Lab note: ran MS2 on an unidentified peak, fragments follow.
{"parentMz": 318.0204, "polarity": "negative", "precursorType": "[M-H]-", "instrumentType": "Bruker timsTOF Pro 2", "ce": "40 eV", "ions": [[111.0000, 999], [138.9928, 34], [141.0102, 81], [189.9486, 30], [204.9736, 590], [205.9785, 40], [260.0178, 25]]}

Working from [M-H]-: M = 318.0204 + 1.0073 = 319.0277 Da.
Elemental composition C12H14ClNO5S (-1.4 ppm, RDBE 6), picked from 80 formulas within 10 ppm.
Assigned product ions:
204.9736 C7H6ClO3S-, loss of C5H7NO2
189.9486 C6H3ClO3S-, loss of C6H10NO2
141.0102 C7H6ClO-, loss of C5H7NO4S
111.0000 C6H4Cl-, loss of C6H9NO5S
Fragments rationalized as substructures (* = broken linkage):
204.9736 *S(=O)(=O)c1ccc(OC)c(Cl)c1
189.9486 *Oc1ccc(S(*)(=O)=O)cc1Cl
141.0102 *c1ccc(OC)c(Cl)c1
111.0000 *c1ccc(*)c(Cl)c1
Structure: c1(S(=O)(=O)N(CC=C)CC(=O)O)ccc(OC)c(Cl)c1 (C12H14ClNO5S).
